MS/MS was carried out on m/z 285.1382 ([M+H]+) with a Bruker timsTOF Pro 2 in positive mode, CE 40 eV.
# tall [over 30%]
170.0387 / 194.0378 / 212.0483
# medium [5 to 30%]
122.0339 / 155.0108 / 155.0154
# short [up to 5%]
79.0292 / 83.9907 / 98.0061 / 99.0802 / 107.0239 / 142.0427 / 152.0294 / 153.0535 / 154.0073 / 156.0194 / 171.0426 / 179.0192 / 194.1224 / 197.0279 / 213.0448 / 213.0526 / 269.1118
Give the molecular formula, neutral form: C12H20N4O2S. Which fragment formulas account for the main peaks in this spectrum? 212.0483 C8H10N3O2S+, 194.0378 C8H8N3OS+, 170.0387 C6H8N3OS+, 122.0339 C5H4N3O+, 107.0239 C5H3N2O+. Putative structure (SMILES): CSc1nn(C)c(NC(=O)CC(C)(C)C)c1C(N)=O.
